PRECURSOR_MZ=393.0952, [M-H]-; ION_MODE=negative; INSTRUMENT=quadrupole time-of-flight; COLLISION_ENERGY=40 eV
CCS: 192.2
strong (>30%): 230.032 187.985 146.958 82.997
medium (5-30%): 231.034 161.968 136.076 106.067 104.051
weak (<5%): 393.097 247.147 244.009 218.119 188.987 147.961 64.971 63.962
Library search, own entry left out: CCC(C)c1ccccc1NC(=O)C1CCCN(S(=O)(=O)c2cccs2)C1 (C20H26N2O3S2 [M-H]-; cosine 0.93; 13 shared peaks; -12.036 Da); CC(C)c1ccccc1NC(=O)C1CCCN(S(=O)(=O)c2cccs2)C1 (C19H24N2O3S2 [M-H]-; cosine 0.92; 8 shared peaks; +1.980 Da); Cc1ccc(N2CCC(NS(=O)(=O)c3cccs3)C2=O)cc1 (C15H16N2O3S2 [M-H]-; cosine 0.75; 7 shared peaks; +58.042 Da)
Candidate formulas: C18H22N2O4S2 (+1.0 ppm), C16H19FN6OS2 (-5.3 ppm), C19H18F3N2O2P (-8.4 ppm); 187 CHNOPSFCl formulas within 10 ppm
Which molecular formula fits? C18H22N2O4S2
Assign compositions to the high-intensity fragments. 230.032 C9H12NO2S2-; 187.985 C6H6NO2S2-; 161.968 C4H4NO2S2-; 146.958 C4H3O2S2-; 82.997 C4H3S-
Rings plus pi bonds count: 9
Best-matching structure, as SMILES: COCc1ccc(NC(=O)C2CCCN(S(=O)(=O)c3cccs3)C2)cc1
Name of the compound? N-[4-(methoxymethyl)phenyl]-1-(thiophene-2-sulfonyl)piperidine-3-carboxamide
